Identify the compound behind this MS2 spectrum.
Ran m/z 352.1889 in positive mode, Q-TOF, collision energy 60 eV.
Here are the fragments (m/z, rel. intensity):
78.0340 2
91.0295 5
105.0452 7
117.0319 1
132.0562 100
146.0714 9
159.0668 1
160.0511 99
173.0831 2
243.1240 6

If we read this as [M+H]+, the neutral should be 352.1889 - 1.0073 = 351.1816 Da.
The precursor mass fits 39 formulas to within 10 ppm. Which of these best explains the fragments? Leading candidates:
C15H22FN7O2 -0.8 ppm, 100%
C16H26N5O2P -2.2 ppm, 100%
C18H21N7O +2.5 ppm, 100%
C17H25N3O5 +6.3 ppm, 100%
C15H25N7OS -7.1 ppm, 100%
Fragment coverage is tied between C18H21N7O and C17H25N3O5; the assignment is C18H21N7O (+2.5 ppm, RDBE 12).
Sub-formulas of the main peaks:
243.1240 C13H15N4O+, loss of C5H7N3
160.0511 C8H6N3O+, loss of C10H16N4
146.0714 C8H8N3+, loss of C10H14N4O
132.0562 C7H6N3+, loss of C11H16N4O
105.0452 C6H5N2+, loss of C12H17N5O
91.0295 C5H3N2+, loss of C13H19N5O
Taken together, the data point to Cn1cnc2cc(C(=O)N3CCCC3Cn3cc(C4CC4)nn3)cnc21 (C18H21N7O).
